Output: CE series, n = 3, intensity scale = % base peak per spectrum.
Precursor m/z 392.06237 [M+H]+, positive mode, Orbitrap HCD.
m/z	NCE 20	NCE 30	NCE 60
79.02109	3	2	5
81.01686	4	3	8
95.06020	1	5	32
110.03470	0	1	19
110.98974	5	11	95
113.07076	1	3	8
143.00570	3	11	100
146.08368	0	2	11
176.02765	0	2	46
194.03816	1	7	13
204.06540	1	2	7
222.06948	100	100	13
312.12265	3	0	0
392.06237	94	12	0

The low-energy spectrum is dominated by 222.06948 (C10H12N3OS+), the high-energy spectrum by 143.00570 (C7H5ClF+).
{"fragments": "222.06948 C10H12N3OS+; 194.03816 C8H8N3OS+; 176.02765 C8H6N3S+; 143.00570 C7H5ClF+; 95.06020 C5H7N2+", "formula": "C18H15ClFN3O2S", "smiles": "O=C(Cc1c(F)cccc1Cl)N1CCC(c2noc(-c3ccsc3)n2)C1"}
